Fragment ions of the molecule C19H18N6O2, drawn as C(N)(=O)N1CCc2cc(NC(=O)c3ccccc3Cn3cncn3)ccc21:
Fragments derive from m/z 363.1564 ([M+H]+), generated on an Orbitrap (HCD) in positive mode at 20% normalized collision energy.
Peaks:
[186.0662, 37]; [251.1178, 35]; [294.1238, 100]; [320.1504, 14]
